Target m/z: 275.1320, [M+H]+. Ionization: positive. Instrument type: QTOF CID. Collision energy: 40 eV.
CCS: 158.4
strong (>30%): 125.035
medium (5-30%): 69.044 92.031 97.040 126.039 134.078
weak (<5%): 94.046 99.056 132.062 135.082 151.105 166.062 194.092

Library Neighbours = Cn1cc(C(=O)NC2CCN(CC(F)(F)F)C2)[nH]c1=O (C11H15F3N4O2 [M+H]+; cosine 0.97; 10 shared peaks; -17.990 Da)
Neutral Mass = 274.1241
Formula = C11H16F2N4O2
Rdbe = 5
Smiles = Cn1cc(C(=O)NC2CCN(CC(F)F)C2)[nH]c1=O
